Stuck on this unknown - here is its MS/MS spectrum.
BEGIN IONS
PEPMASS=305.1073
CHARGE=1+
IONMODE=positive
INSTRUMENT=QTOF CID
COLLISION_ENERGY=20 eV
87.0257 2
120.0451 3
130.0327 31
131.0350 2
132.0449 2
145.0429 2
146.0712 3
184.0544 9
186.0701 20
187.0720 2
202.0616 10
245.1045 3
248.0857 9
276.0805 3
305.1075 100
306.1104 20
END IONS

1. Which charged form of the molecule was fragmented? [M+H]+
2. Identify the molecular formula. C14H16N4O2S
3. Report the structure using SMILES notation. O=C(C1=NN(c2ccccc2)C(=O)CN1)N1CCSCC1
